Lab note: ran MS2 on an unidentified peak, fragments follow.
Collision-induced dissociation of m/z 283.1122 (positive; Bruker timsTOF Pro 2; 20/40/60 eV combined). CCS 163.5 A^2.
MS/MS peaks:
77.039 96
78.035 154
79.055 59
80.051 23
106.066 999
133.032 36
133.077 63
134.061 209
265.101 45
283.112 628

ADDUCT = [M+H]+
FORMULA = C13H18N2O3S
SMILES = CCc1cccnc1C(=O)NC1CCCS(=O)(=O)C1
